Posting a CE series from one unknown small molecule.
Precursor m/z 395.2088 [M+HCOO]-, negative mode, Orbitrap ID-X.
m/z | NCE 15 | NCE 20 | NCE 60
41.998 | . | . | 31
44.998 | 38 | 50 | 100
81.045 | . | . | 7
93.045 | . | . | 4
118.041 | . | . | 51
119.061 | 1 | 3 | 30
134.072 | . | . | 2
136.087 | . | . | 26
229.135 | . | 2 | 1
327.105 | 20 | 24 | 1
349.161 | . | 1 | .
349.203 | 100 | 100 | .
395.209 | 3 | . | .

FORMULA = C21H26N4O
SMILES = O=C(NC1CCc2nc[nH]c2C1)NC1C2CCC1Cc1ccccc1C2
